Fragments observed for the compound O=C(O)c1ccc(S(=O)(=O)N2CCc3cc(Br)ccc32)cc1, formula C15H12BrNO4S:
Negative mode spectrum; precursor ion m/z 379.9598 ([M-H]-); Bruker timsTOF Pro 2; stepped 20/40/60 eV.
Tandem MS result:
# big peaks (over 30%)
139.994 [C6H4O2S-]	335.971 [C14H11BrNO2S-]	379.961 [C15H11BrNO4S-]
# mid-size peaks (5 to 30%)
76.033 [C6H4-]
# small peaks (up to 5%)
78.919 [Br-]	120.022 [C7H4O2-]	195.975
